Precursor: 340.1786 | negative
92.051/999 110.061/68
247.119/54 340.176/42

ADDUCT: [M-H]-
CANDIDATE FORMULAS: C15H24FN5O3 (-1.3 ppm), C9H25FN9O2P (+1.7 ppm), C18H23N5O2 (+2.1 ppm), C13H29FN3O4P (-6.1 ppm), C12H28ClN5O4 (+8.5 ppm); 33 CHNOPSFCl formulas within 10 ppm
FORMULA: C18H23N5O2
FRAGMENTS: 247.119 C12H15N4O2-, 110.061 C6H8NO-, 92.051 C6H6N-
SMILES: CN(C(=O)C1CCCN(C(=O)Nc2ccccc2)C1)c1cnn(C)c1
INSTRUMENT: Bruker timsTOF Pro 2
COLLISION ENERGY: 20/40/60 eV combined
CCS: 180.5
